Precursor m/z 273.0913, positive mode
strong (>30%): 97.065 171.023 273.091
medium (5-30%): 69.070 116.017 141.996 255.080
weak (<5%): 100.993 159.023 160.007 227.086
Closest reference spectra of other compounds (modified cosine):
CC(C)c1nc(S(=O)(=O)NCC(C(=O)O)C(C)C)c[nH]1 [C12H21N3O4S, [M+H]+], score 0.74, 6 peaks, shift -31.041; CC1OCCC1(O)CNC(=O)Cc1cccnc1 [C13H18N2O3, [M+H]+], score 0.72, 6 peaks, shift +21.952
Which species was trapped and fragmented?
[M+H]+
Based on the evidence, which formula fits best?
C11H16N2O4S
What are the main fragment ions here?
255.080 C11H15N2O3S+, 227.086 C10H15N2O2S+, 171.023 C6H7N2O2S+, 141.996 C5H4NO2S+, 116.017 C4H6NOS+, 97.065 C6H9O+, 69.070 C5H9+
Functional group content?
carboxylic acid, amide, methoxy
Enter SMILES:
CCCC(CNC(=O)c1cc(OC)ns1)C(=O)O
Instrument:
Bruker timsTOF Pro 2
Collision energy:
20 eV
